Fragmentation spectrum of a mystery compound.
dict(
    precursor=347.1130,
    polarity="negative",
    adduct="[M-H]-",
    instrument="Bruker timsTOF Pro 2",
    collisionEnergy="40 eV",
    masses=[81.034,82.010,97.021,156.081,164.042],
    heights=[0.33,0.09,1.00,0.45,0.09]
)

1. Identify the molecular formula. C17H15F3N4O
2. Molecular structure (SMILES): O=C(NCc1ccc2ccccc2c1)Nc1cnn(CC(F)(F)F)c1
